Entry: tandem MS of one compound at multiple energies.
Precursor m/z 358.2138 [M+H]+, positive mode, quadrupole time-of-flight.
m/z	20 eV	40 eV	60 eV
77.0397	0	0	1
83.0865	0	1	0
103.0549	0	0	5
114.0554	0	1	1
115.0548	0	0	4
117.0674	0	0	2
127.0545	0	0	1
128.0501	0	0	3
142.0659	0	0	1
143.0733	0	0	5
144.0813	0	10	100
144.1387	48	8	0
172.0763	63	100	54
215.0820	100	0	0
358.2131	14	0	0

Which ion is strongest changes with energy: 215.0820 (C12H11N2O2+) at the low end, 144.0813 (C10H10N+) at the high end.
1. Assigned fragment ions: 215.0820 C12H11N2O2+; 172.0763 C11H10NO+; 144.1387 C8H18NO+; 144.0813 C10H10N+
2. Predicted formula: C20H27N3O3
3. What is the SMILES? CC(C)CC1COCCN1C(=O)NCc1cc2ccccc2n(C)c1=O
